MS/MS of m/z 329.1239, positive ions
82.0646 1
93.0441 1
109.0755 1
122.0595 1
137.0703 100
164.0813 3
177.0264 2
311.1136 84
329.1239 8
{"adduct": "[M+H]+", "neutral_mass": "328.1172", "candidate_formulas": "C12H21FO9 (-1.0 ppm), C16H16N4O4 (-1.6 ppm), C18H23Cl2F (+1.6 ppm), C13H22F2O5S (+3.1 ppm); 28 CHNOPSFCl formulas within 5 ppm", "formula": "C16H16N4O4", "fragments": "311.1136 C16H15N4O3+; 164.0813 C8H10N3O+", "neutral_losses": "H2O (water) to 311.1136", "rdbe": "11", "groups": "amide, benzene ring, morpholine, pyrimidine", "smiles": "O=C(Nc1ccc2c(c1)OCO2)c1cc(N2CCOCC2)ncn1", "instrument": "Orbitrap ID-X", "collision_energy": "45% (normalized)"}
